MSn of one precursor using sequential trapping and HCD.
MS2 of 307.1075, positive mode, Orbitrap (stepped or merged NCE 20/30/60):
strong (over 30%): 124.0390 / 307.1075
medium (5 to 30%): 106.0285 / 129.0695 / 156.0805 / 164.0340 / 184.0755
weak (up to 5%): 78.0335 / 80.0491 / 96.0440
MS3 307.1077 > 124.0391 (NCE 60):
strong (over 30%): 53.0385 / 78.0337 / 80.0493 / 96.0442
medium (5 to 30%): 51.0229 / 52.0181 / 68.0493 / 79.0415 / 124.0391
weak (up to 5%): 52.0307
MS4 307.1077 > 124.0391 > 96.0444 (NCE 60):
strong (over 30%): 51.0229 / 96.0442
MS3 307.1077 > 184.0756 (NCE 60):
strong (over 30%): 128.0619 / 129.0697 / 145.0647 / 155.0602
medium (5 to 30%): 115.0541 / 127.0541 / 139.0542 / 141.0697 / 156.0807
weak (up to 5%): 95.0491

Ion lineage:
C18H15N2O3+ -(C12H9NO)-> C6H6NO2+ -(CO)-> C5H6NO+
C18H15N2O3+ -(C6H5NO2)-> C12H10NO+
1. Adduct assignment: [M+H]+
2. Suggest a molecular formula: C18H14N2O3
3. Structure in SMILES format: O=C(COC(=O)c1cccnc1)Nc1ccc2ccccc2c1
